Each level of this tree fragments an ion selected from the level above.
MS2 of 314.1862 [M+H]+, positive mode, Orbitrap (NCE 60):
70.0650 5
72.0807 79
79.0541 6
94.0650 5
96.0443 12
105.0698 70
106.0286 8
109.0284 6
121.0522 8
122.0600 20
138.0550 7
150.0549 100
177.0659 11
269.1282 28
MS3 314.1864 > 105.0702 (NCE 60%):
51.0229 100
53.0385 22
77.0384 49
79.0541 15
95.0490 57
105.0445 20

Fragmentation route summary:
C18H24N3O2+ -(C10H15N3O2)-> C8H9+
Formula: C18H23N3O2
Name: 1-[2-(DIMETHYLAMINO)ETHYL]-N-[(3-METHYLPHENYL)METHYL]-6-OXO-1,6-DIHYDROPYRIDINE-3-CARBOXAMIDE
Smiles: Cc1cccc(CNC(=O)c2ccc(=O)n(CCN(C)C)c2)c1
